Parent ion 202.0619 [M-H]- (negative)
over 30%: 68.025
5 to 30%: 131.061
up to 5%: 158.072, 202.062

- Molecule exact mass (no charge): 203.0695
- Which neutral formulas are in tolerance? C10H9N3O2 (-1.5 ppm), C7H13ClF3N (+1.5 ppm), C5H10ClN7 (+2.7 ppm), C5H9F4N3O (+4.9 ppm)
- Elemental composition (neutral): C10H9N3O2
- Groups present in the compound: carboxylic acid, benzene ring
- Top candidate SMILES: O=C(O)c1ccccc1Cn1cncn1
- Which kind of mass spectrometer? Orbitrap ID-X
- Collision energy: NCE 20
